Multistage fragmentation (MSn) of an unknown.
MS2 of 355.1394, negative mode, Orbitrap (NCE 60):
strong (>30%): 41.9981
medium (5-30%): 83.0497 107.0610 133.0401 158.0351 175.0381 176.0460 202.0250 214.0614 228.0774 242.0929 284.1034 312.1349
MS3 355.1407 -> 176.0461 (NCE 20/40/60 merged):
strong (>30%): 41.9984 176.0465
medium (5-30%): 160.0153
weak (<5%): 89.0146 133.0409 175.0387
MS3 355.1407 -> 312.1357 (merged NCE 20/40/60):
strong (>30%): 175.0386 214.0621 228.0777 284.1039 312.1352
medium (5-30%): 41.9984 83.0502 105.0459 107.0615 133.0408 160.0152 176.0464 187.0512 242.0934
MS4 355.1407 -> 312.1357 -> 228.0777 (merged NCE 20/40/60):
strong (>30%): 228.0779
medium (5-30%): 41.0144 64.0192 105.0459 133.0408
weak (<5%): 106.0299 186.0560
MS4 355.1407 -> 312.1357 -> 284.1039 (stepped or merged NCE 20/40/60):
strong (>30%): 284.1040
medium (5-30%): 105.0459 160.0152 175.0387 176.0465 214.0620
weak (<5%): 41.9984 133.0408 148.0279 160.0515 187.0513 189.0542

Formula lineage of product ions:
C18H19N4O4- -(C10H13NO2)-> C8H6N3O2-
C18H19N4O4- -(CHNO)-> C17H18N3O3- -(C2H4)-> C15H14N3O3-
{"adduct": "[M-H]-", "formula": "C18H20N4O4", "smiles": "Cc1cc(C(=O)NC2C3CCOC3C23CCC3)nc2[nH]c(=O)[nH]c(=O)c12"}
